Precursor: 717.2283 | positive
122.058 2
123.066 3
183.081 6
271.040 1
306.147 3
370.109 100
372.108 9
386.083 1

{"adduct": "[2M+Na]+", "formula": "C18H21NO4S", "fragments": "370.109 C18H21NNaO4S+", "smiles": "CC(C(=O)N(C)C)S(=O)(=O)Cc1ccccc1Oc1ccccc1", "name": "N,N-dimethyl-2-[(2-phenoxyphenyl)methanesulfonyl]propanamide", "instrument": "Bruker timsTOF Pro 2", "collision_energy": "40 eV", "ccs": "267.8"}
